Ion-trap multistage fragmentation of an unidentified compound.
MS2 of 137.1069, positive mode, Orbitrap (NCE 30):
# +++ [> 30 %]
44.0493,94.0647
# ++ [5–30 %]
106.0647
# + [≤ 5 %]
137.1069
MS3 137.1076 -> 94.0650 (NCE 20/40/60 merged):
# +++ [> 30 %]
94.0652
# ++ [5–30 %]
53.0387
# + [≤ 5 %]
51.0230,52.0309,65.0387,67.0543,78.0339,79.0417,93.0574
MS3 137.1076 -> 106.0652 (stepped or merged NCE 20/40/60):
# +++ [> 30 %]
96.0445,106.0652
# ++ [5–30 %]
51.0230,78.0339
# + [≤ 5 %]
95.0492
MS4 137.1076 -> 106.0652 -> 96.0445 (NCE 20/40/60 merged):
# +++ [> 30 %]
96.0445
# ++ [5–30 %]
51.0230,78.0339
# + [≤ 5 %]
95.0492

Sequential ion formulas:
C8H13N2+ -(C2H5N)-> C6H8N+
C8H13N2+ -(CH5N)-> C7H8N+
Question: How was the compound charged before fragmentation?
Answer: [M+H]+
Question: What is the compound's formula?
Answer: C8H12N2
Question: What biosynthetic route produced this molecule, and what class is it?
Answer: Alkaloids > Nicotinic acid alkaloids
Question: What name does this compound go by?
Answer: betahistine
Question: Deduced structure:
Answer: c1cccc(CCNC)n1
Question: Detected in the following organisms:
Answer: Caenorhabditis elegans
